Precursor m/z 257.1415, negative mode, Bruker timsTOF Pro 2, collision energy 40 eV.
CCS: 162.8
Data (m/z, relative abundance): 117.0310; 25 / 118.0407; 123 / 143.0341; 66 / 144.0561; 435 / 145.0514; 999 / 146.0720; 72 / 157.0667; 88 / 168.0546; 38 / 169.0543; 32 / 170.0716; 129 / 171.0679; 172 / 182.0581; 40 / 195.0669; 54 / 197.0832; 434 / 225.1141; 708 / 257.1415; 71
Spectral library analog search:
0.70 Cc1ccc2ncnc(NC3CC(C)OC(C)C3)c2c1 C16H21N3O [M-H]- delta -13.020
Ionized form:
[M-H]-
Which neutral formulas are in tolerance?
C6H20ClFN8 (+1.7 ppm), C14H18N4O (+2.8 ppm), C13H23ClN2O (-4.3 ppm); 10 CHNOPSFCl formulas within 10 ppm
What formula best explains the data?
C14H18N4O
Deduced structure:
COC1CCCCC1Nc1ccc2nccnc2n1
